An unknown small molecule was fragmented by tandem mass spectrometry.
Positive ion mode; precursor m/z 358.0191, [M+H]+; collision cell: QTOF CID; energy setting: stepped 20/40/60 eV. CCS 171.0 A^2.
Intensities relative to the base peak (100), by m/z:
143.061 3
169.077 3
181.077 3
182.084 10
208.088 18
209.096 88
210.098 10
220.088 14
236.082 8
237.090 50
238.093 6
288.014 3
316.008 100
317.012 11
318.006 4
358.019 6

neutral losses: C2H2O (ketene) to 316.008
formula: C16H12BrN3O2
smiles: CC(=O)Nc1cc(Br)ccc1-c1nc2ccccc2nc1O
